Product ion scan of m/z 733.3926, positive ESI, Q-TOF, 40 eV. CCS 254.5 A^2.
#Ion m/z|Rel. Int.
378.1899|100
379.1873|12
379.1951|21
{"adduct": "[2M+Na]+", "formula": "C19H25N5O2", "fragments": "378.1899 C19H25N5NaO2+"}
